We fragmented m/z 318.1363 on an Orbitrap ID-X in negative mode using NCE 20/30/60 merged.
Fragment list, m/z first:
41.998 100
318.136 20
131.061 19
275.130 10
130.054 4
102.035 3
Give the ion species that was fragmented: [M-H]-. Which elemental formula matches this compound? C18H17N5O. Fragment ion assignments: 275.130 C17H15N4-; 131.061 C8H7N2-; 41.998 CNO-. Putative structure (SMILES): Cc1nc2ccccc2n1Cc1nc2ccccc2n1CC(N)=O.
